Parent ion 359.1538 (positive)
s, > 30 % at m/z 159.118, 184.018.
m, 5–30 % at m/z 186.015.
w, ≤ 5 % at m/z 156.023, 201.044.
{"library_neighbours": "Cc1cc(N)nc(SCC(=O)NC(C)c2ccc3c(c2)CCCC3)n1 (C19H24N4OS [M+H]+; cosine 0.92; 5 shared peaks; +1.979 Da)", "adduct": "[M+H]+", "neutral_mass": "358.1463", "candidate_formulas": "C18H22N4O2S (+0.5 ppm), C15H29ClFO4P (-3.0 ppm), C10H21ClF2N8O2 (+5.9 ppm), C10H23FN6O5S (+8.5 ppm); 76 CHNOPSFCl formulas within 10 ppm", "formula": "C18H22N4O2S", "fragments": "201.044 C6H9N4O2S+, 159.118 C12H15+", "groups": "amide; thioether; benzene ring; pyrimidine", "name": "2-[(4-amino-6-oxo-1,6-dihydropyrimidin-2-yl)sulfanyl]-N-[1-(5,6,7,8-tetrahydronaphthalen-2-yl)ethyl]acetamide", "smiles": "CC(NC(=O)CSc1nc(N)cc(=O)[nH]1)c1ccc2c(c1)CCCC2", "instrument": "Bruker timsTOF Pro 2", "collision_energy": "20 eV", "ccs": "194.2"}
